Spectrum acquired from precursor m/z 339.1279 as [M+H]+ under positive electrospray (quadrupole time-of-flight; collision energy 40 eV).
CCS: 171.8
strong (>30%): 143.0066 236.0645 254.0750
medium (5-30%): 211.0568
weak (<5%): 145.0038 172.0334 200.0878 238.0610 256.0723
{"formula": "C17H20ClFN2O2", "smiles": "O=C(NC1CC1)C1CC2OCCC2N1Cc1cc(F)ccc1Cl"}
